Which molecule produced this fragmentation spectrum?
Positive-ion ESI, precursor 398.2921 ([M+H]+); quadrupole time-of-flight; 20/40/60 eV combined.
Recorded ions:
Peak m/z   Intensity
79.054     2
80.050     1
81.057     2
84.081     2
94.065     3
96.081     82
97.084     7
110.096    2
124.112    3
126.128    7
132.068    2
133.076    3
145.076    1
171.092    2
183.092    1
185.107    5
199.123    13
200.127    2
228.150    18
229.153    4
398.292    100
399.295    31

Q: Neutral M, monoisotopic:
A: 397.2842
Q: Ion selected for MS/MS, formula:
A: C23H36N5O+
Q: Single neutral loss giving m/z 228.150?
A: C9H18N2O
Q: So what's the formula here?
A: C23H35N5O
Q: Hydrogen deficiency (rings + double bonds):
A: 9
Q: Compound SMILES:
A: CC(C)N1CCC(NC(=O)CN2CCC(Cc3nc4ccccc4[nH]3)CC2)CC1
